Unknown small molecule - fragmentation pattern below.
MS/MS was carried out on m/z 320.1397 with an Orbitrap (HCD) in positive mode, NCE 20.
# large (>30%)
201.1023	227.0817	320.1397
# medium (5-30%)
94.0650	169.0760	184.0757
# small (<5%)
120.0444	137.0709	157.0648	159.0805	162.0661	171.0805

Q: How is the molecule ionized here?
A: [M+H]+
Q: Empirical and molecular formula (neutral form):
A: C19H17N3O2
Q: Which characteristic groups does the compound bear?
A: methoxy, urea, benzene ring
Q: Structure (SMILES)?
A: COc1ccc2ccccc2c1C=NNC(=O)Nc1ccccc1
